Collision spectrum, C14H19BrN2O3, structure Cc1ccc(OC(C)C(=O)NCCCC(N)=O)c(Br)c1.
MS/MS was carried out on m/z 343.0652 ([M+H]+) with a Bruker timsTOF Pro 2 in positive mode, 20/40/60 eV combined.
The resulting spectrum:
- over 30%: 140.071 [C7H10NO2+], 134.073 [C9H10O+], 86.060 [C4H8NO+]
- 5 to 30%: 212.992 [C9H10BrO+], 133.065 [C9H9O+], 112.076 [C6H10NO+], 90.047 [C7H6+]
